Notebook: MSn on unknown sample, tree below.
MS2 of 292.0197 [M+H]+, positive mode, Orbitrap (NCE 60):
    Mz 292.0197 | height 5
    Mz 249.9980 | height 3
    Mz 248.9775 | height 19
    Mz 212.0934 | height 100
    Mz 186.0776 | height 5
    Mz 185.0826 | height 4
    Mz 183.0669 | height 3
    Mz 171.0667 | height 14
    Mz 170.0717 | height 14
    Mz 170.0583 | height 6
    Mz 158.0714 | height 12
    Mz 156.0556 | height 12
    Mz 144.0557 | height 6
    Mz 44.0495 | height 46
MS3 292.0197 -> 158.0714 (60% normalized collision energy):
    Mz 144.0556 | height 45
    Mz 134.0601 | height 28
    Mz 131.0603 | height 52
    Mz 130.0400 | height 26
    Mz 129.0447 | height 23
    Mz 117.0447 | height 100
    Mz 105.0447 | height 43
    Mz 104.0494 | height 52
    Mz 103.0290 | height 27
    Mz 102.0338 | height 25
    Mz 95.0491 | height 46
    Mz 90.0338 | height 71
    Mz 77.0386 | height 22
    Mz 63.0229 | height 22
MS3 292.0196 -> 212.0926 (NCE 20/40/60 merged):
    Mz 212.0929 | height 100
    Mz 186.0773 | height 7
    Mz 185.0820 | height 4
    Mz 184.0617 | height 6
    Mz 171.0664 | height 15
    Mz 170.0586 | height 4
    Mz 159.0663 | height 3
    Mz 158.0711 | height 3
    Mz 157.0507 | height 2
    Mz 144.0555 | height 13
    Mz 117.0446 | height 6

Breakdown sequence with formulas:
C11H11BrN5+ -(BrH)-> C11H10N5+
Q: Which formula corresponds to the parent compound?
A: C11H10BrN5
Q: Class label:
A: Benzodiazines
Q: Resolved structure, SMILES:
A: Brc1c(NC2=NCCN2)ccc2nccnc12
Q: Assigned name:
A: brimonidine
